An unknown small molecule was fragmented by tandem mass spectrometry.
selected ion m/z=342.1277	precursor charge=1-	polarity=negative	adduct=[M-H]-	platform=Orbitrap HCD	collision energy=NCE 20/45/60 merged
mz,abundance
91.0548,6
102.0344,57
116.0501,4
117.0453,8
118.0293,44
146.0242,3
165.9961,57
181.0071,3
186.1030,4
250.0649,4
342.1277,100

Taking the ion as [M-H]-, the neutral mass is 342.1277 + 1.0073 = 343.1350 Da.
For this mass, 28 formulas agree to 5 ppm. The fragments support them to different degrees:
C10H17N9O5 -0.8 ppm, 66%
C18H21N3O2S -1.4 ppm, 100%
C15H22FN3O3S -4.7 ppm, 100%
Tied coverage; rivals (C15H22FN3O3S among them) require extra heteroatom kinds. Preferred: C18H21N3O2S, -1.4 ppm, RDBE 10.
Annotated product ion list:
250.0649 C11H12N3O2S-, loss of toluene (C7H8)
181.0071 C7H5N2O2S-, loss of C11H15N
165.9961 C7H4NO2S-, loss of C11H16N2
116.0501 C8H6N-, loss of C10H14N2O2S
102.0344 C7H4N-, loss of C11H16N2O2S
91.0548 C7H7-, loss of C11H13N3O2S
What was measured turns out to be CN(C)CC(Cc1ccccc1)NS(=O)(=O)c1ccc(C#N)cc1, i.e. C18H21N3O2S.
